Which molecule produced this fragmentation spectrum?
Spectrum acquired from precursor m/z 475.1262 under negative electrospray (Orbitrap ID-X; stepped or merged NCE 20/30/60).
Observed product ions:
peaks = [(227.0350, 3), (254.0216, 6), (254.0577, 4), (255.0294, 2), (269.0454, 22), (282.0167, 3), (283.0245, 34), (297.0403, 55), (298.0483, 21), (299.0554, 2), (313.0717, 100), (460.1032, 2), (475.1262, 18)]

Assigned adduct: [M-H]-. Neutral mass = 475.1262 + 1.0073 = 476.1335 Da.
197 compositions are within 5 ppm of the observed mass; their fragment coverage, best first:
C24H20N4O7 +0.6 ppm, 100%
C12H27Cl2N10O4P +0.7 ppm, 99%
C23H24O11 +3.4 ppm, 99%
C20H16F4N8O2 +0.5 ppm, 98%
Result: C23H24O11 (+3.4 ppm, RDBE 12). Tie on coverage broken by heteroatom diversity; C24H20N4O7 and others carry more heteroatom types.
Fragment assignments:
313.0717 C17H13O6-, loss of an anhydrohexose (C6H10O5)
298.0483 C16H10O6-, loss of C7H13O5
297.0403 C16H9O6-, loss of C7H14O5
269.0454 C15H9O5-, loss of C8H14O6
254.0577 C15H10O4-, loss of C8H13O7
Possible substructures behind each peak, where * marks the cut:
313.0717 *Oc1cc2oc(-c3ccc(OC)cc3)cc(=O)c2c(O)c1OC
Predicted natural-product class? Shikimates and Phenylpropanoids / Flavonoids
The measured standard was linaroside (C23H24O11), SMILES COc1ccc(-c2cc(=O)c3c(O)c(OC)c(OC4OC(CO)C(O)C(O)C4O)cc3o2)cc1.
